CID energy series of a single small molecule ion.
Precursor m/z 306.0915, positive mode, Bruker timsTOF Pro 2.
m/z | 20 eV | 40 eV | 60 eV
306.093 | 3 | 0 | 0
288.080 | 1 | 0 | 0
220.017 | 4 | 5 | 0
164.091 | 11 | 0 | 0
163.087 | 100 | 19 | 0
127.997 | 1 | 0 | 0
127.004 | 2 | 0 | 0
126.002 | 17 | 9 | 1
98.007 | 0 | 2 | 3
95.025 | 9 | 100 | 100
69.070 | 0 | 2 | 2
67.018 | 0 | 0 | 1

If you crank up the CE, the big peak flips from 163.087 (C9H11N2O+) to 95.025 (C4H3N2O+).
Which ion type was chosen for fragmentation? [M+H]+
Formula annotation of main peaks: 163.087 C9H11N2O+, 126.002 C5H4NOS+, 95.025 C4H3N2O+
Molecular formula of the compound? C14H15N3O3S
Identify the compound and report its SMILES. O=C(O)c1csc(NC(=O)c2ccn(C3CCCC3)n2)c1
